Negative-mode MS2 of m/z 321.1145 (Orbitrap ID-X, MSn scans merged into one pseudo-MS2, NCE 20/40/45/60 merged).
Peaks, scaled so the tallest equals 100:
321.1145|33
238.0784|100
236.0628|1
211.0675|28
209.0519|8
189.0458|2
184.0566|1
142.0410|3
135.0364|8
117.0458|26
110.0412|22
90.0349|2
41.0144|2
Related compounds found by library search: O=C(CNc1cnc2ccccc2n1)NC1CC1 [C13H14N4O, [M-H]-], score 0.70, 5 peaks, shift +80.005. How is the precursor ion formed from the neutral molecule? [M-H]-. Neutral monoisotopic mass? 322.1230. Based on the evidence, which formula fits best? C18H15FN4O. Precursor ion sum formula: C18H14FN4O-. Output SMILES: O=C(NC1CC1)c1nc(Nc2ccc(F)cc2)c2ccccc2n1.
